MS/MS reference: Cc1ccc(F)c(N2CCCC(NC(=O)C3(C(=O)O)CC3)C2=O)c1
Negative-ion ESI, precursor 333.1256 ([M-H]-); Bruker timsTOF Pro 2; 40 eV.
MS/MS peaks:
m/z (Th) | rel. int. %
289.136 | 5
261.142 | 4
241.098 | 19
191.099 | 2
152.072 | 11
150.073 | 4
136.077 | 8
132.046 | 18
130.067 | 4
124.077 | 54
124.057 | 100
123.032 | 11
122.025 | 4
104.050 | 2
97.066 | 8
84.046 | 2
Collision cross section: 182.8
